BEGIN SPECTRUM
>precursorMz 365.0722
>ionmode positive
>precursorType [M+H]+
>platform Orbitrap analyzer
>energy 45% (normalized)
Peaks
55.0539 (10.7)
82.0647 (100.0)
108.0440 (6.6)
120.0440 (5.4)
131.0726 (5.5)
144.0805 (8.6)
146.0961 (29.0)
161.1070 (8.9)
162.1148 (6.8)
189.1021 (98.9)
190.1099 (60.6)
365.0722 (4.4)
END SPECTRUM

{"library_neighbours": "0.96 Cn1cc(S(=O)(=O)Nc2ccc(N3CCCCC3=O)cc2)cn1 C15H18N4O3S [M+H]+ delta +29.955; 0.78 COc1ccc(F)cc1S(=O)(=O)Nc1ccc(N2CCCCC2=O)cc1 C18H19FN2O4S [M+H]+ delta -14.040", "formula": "C17H17ClN2O3S", "precursor_ion": "C17H18ClN2O3S+", "rdbe": "10", "smiles": "O=C1CCCCN1c1ccc(NS(=O)(=O)c2ccccc2Cl)cc1"}
